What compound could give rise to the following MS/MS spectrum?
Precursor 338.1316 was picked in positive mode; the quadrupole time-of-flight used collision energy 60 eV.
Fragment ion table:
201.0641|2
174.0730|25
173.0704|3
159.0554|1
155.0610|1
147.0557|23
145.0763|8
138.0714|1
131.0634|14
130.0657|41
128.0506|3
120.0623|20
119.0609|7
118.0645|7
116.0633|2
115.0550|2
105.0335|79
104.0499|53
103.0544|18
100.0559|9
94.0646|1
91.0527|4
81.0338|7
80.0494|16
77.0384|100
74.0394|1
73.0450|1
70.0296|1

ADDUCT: [M+H]+
NEUTRAL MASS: 337.1238
PRECURSOR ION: C16H18F2N3O3+
FRAGMENTS: 174.0730 C8H10F2NO+; 147.0557 C8H7N2O+; 145.0763 C9H9N2+; 120.0623 C5H8F2N+; 104.0499 C7H6N+; 100.0559 C5H7FN+; 80.0494 C5H6N+; 77.0384 C6H5+
DIAGNOSTIC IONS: 77.0384 = phenyl
FORMULA: C16H17F2N3O3
RDBE: 9
GROUPS: amide, alcohol, benzene ring, pyrrolidine
SMILES: O=C(CCc1nnc(-c2ccccc2)o1)N1CC(F)(F)CC1CO
